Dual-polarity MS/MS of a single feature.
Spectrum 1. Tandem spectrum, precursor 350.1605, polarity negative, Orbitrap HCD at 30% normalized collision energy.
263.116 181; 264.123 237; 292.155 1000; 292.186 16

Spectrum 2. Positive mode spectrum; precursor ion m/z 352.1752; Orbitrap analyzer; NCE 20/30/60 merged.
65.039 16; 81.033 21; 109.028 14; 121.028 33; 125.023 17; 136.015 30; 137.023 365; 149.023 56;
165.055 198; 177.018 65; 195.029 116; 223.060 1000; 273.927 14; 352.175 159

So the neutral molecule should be 351.1678 from 350.1605 as [M-H]-; 351.1679 from 352.1752 as [M+H]+.
1. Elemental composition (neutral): C18H25NO6
2. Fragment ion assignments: from the [M+H]+ precursor, 223.060 C11H11O5+; 195.029 C9H7O5+; 177.018 C9H5O4+; 165.055 C9H9O3+; 137.023 C7H5O3+
3. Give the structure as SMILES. CCOc1cc(C(=O)N(C)CC2CCCCO2)ccc1OCC(=O)O
